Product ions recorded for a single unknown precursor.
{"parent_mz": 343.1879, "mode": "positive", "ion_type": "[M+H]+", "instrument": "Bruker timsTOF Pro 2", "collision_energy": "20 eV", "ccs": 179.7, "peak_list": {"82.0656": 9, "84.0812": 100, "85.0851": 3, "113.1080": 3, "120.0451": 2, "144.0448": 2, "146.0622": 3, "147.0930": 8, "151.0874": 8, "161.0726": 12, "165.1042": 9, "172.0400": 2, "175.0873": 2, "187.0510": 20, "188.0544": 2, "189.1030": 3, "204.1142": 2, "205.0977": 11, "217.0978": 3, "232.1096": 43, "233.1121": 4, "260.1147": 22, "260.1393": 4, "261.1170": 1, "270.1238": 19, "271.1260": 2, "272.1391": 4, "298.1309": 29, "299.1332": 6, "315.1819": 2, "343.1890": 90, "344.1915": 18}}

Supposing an [M+H]+ ion, M works out to 343.1879 - 1.0073 = 342.1806 Da.
formula_candidates=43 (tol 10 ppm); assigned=C17H22N6O2; error=+0.6 ppm; rdbe=10
Candidate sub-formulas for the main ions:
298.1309 C15H16N5O2+, loss of dimethylamine or ethylamine (C2H7N)
260.1147 C12H14N5O2+, loss of C5H9N
165.1042 C9H13N2O+, loss of C8H10N4O
161.0726 C9H9N2O+, loss of C8H14N4O
147.0930 C9H11N2+, loss of C8H12N4O2
84.0812 C5H10N+, loss of C12H13N5O2; tetrahydropyridinium (piperidine type)
82.0656 C5H8N+, loss of C12H15N5O2
Structure: c1cc(C(=O)NCC)ccc1NC(=O)c1cn(C2CCNCC2)nn1 (C17H22N6O2).
